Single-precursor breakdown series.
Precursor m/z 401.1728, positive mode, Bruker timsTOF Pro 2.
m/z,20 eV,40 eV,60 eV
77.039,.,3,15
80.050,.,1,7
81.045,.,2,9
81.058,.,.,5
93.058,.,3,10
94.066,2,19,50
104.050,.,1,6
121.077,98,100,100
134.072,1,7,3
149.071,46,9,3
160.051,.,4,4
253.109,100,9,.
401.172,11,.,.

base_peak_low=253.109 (C14H13N4O+); base_peak_high=121.077 (C7H9N2+)
Adduct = [M+H]+
Formula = C22H20N6O2
Smiles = O=C(Nc1ccccc1)Nc1ccc(-c2noc(C3CCc4cn[nH]c4C3)n2)cc1
